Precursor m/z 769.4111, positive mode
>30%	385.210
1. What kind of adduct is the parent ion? [2M+H]+
2. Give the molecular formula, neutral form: C20H27F3N2O2
3. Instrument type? Bruker timsTOF Pro 2
4. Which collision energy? 20 eV
5. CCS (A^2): 274.6
